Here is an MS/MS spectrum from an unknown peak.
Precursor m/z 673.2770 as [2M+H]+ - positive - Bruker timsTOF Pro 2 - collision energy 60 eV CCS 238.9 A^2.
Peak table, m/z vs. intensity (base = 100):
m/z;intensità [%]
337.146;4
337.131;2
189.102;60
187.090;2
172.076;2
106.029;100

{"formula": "C17H16N6O2", "smiles": "O=C(c1cccnc1)N1CCCCC1c1nc(-c2ncccn2)no1"}
